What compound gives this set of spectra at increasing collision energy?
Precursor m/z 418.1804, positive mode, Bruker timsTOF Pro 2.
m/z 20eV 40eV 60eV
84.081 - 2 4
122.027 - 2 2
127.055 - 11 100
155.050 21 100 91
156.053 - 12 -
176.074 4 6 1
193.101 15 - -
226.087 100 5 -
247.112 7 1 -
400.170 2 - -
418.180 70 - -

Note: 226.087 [C14H12NO2+] is the top peak at low CE, replaced by 127.055 [C10H7+] once the energy is high.
- Determine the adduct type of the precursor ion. [M+H]+
- From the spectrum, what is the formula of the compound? C21H27N3O4S
- Write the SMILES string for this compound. CCS(=O)(=O)N1CCC(NC(=O)CCNC(=O)c2ccc3ccccc3c2)CC1
